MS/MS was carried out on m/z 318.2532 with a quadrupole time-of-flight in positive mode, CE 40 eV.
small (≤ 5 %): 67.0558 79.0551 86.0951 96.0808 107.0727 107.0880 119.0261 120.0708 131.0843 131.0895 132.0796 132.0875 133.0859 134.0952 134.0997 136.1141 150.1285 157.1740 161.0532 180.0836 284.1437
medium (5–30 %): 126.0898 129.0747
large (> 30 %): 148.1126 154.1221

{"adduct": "[M+H]+", "formula": "C19H31N3O", "smiles": "Cc1nc(C(C)C)ccc1CNC1CCCC1N1CCC(O)C1", "name": "1-[(1S,2R)-2-({[2-methyl-6-(propan-2-yl)pyridin-3-yl]methyl}amino)cyclopentyl]pyrrolidin-3-ol"}
